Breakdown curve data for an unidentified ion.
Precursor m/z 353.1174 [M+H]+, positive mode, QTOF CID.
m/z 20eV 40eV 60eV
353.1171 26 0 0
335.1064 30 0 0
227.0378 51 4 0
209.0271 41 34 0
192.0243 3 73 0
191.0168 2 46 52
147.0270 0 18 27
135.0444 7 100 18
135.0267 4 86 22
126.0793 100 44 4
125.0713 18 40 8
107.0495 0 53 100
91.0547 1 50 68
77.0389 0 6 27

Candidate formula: C16H20N2O5S
Output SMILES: Cc1noc(C)c1N(C)S(=O)(=O)c1cc(C(=O)O)ccc1C(C)C
Which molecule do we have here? 3-[(3,5-dimethyl-1,2-oxazol-4-yl)(methyl)sulfamoyl]-4-(propan-2-yl)benzoic acid
